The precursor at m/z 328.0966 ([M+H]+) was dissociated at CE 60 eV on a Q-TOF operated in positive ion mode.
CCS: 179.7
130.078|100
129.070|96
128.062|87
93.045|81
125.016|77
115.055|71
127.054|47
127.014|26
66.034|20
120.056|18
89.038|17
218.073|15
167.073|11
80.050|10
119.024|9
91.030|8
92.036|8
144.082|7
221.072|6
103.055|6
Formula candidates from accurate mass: C8H16Cl2FN9 (+1.1 ppm), C16H14ClN5O (+1.9 ppm), C8H12F3N7O4 (-2.9 ppm), C11H14FN7O2S (-6.3 ppm), C14H18NO6P (+6.6 ppm); 66 CHNOPSFCl formulas within 10 ppm. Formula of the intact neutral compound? C16H14ClN5O. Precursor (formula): C16H15ClN5O+. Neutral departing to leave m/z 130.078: C6H5ClN5O. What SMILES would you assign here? O=C(c1ccc2nnnn2c1)N1CCC(c2cccc(Cl)c2)C1.
